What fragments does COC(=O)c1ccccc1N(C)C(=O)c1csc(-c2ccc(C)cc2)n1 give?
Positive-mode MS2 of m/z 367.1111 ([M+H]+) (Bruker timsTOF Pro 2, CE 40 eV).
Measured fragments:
strong (>30%): 202.033 [C11H8NOS+] 174.038 [C10H8NS+]
medium (5-30%): 130.066
weak (<5%): 335.085 [C19H15N2O2S+] 291.111 220.043 159.014 [C9H5NS+] 147.027
CCS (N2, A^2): 183.9
